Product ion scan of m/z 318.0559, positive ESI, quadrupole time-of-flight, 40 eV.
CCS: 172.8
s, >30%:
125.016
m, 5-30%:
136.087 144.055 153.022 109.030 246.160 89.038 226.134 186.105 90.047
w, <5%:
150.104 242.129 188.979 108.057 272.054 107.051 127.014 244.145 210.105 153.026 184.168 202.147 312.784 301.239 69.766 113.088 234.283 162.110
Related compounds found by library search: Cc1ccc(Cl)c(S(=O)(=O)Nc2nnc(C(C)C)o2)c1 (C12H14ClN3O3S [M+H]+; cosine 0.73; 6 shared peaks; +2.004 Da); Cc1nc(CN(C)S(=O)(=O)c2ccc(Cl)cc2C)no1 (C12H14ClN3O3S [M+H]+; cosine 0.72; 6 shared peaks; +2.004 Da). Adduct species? [M+H]+. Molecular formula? C13H16ClNO4S. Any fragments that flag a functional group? 125.016 = chlorobenzyl. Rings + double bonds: 6. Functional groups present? carboxylic acid; sulfonamide; benzene ring; pyrrolidine; aryl chloride. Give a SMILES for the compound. Cc1ccc(Cl)c(S(=O)(=O)N2CCCC2(C)C(=O)O)c1.
